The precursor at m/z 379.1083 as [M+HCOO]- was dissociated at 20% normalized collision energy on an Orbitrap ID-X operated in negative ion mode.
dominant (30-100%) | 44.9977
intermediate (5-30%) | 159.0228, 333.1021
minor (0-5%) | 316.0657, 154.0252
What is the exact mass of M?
334.1100
Formula:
C15H18N4O3S
Canonical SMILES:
CCn1cc(S(=O)(=O)N2CCCc3c(C(N)=O)cccc32)cn1
Name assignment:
1-[(1-ethyl-1H-pyrazol-4-yl)sulfonyl]-1,2,3,4-tetrahydroquinoline-5-carboxamide
